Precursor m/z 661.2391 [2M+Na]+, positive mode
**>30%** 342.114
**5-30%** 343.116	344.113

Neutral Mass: 319.1242
Formula: C17H21NO3S
Instrument: Bruker timsTOF Pro 2
Collision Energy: 20 eV
Ccs: 258.7
